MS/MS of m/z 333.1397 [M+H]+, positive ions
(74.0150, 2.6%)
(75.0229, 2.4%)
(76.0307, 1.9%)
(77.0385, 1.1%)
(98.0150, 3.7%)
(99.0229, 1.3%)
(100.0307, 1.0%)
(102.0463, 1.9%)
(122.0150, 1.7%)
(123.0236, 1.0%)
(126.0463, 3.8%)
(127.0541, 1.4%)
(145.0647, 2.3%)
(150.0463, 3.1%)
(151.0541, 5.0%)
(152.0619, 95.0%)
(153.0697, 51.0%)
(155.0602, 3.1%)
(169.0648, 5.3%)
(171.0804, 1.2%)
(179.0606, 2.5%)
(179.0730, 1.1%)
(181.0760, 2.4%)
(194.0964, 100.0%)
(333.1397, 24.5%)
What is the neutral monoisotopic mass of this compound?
332.1325
Top-ranked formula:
C21H17FN2O
Major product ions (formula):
194.0964 C14H12N+, 153.0697 C12H9+, 152.0619 C12H8+
RDBE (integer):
14
Connectivity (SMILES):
CC(=NNC(=O)c1cccc(F)c1)c1ccc(-c2ccccc2)cc1
Instrument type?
Orbitrap ID-X, MSn scans merged into one pseudo-MS2
Which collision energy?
NCE 20/30/40/60 merged
